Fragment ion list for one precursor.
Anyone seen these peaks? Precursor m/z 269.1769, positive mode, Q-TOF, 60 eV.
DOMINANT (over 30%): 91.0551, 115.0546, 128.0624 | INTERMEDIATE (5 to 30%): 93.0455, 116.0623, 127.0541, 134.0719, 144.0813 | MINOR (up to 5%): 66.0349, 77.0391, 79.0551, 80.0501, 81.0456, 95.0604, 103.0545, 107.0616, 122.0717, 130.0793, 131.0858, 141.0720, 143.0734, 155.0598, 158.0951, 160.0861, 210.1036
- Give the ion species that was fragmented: [M+H]+
- What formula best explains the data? C16H20N4
- Predicted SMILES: C1C(CN)C(c2ccccc2)CN1c1nccnc1C
